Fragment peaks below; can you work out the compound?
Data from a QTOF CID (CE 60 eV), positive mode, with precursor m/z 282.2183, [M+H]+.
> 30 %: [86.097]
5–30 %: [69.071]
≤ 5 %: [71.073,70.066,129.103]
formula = C15H27N3O2
name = [1-(2-cyclopropyl-3,3-dimethylazetidin-1-yl)-3,3-dimethyl-1-oxobutan-2-yl]urea
smiles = CC(C)(C)C(NC(N)=O)C(=O)N1CC(C)(C)C1C1CC1
